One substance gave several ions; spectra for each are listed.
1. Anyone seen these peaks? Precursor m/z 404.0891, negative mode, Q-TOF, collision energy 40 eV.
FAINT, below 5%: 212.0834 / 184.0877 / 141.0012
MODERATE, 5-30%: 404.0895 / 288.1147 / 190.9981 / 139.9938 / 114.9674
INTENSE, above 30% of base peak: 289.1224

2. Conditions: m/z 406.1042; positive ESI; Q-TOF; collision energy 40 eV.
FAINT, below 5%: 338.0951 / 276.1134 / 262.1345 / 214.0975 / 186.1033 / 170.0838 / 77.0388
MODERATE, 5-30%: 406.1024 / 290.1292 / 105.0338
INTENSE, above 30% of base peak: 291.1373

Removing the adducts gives 405.0964 from 404.0891 as [M-H]-, 405.0969 from 406.1042 as [M+H]+.
From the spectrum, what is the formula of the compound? C19H17F2N3O3S
Give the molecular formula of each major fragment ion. from the [M+H]+ precursor, 290.1292 C18H16N3O+; 105.0338 C7H5O+
Tentative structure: Cc1cc(C)n(-c2cccc(NC(=O)c3ccc(S(=O)(=O)C(F)F)cc3)c2)n1
